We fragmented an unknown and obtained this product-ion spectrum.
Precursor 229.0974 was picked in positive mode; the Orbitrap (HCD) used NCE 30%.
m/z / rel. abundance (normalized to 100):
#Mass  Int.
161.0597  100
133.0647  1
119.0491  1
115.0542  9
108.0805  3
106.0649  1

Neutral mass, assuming [M+H]+: 229.0974 - 1.0073 = 228.0901 Da.
Exam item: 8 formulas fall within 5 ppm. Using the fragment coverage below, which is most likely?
C13H12N2O2 +1.1 ppm, 100%
C6H12N8S -1.9 ppm, 86%
C10H13FN2O3 -3.9 ppm, 6%
C8H13ClN6 +4.8 ppm, 6%
The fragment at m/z 115.0542 argues against C6H12N8S, since only C13H12N2O2 gives a fit, namely C9H7+.
The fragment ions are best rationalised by C13H12N2O2 (delta +1.1 ppm, RDBE 9).
MS2 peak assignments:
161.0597 C10H9O2+, loss of C3H4N2
115.0542 C9H7+, loss of C4H6N2O2
These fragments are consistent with ozagrel, C13H12N2O2 (O=C(O)C=Cc1ccc(Cn2ccnc2)cc1).
